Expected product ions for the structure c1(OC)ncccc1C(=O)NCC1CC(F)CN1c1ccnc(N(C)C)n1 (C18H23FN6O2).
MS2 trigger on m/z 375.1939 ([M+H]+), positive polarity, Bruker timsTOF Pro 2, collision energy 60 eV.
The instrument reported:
78.034 27
80.050 13
95.061 5
106.030 9
106.065 3
108.049 13
109.064 4
122.072 24
136.040 100
139.099 2
163.100 5
164.106 3
187.098 3
189.114 7
203.130 16
223.136 5
Collision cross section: 193.7
